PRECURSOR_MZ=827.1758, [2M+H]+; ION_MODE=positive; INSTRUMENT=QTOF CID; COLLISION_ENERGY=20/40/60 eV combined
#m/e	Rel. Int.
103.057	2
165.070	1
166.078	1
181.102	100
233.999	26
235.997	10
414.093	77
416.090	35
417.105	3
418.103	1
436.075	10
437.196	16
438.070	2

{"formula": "C22H20ClNO3S", "precursor_ion": "C44H41Cl2N2O6S2+", "fragments": "414.093 C22H21ClNO3S+, 233.999 C8H9ClNO3S+, 181.102 C14H13+", "smiles": "CS(=O)(=O)c1ccc(Cl)c(C(=O)NC(Cc2ccccc2)c2ccccc2)c1"}
